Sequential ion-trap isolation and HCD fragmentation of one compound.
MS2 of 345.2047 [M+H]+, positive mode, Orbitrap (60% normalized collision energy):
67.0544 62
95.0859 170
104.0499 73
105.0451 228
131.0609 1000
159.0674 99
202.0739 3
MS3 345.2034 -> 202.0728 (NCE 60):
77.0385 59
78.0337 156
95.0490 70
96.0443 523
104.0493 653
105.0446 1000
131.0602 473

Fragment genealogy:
C17H25N6O2+ -(C8H17NO)-> C9H8N5O+
Q: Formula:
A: C17H24N6O2
Q: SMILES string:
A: COCCC1(NC(=O)NCc2nc(-c3ccccn3)n[nH]2)CCCC1
